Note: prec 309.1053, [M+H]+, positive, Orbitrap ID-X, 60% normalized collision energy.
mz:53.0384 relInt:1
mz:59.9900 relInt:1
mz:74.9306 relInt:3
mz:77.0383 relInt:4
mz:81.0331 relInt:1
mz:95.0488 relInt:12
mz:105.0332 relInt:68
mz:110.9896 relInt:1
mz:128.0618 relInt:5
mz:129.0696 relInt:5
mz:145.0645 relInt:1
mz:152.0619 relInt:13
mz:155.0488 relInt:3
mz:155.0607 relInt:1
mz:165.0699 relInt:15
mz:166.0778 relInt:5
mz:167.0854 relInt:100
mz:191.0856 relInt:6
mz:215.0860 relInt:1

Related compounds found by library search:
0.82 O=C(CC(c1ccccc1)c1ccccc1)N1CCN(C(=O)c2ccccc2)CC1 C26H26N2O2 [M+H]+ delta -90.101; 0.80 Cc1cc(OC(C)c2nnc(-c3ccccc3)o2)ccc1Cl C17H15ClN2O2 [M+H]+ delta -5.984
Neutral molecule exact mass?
308.0983
Formula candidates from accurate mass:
C18H16N2OS (-1.0 ppm), C7H16ClF3N6O2 (+1.6 ppm), C12H21ClF4S (-2.7 ppm); 26 CHNOPSFCl formulas within 5 ppm
Which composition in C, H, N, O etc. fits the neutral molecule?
C18H16N2OS
Precursor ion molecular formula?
C18H17N2OS+
Assign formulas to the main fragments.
191.0856 C15H11+; 129.0696 C10H9+; 128.0618 C10H8+; 105.0332 C7H5O+; 77.0383 C6H5+
Are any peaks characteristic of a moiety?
105.0332 = benzoyl; 77.0383 = phenyl
Groups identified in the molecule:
ketone, benzene ring
In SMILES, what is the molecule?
CC1=C(C(=O)c2ccccc2)C(c2ccccc2)NC(=S)N1
